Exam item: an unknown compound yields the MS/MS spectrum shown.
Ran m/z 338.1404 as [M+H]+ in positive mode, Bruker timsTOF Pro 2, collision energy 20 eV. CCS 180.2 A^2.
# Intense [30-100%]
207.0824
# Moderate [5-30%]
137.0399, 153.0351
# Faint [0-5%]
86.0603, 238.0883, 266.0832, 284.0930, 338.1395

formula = C17H20FNO5
smiles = O=C(O)C1COCCN1C(=O)c1ccc(F)c(COCC2CC2)c1
name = 4-{3-[(cyclopropylmethoxy)methyl]-4-fluorobenzoyl}morpholine-3-carboxylic acid
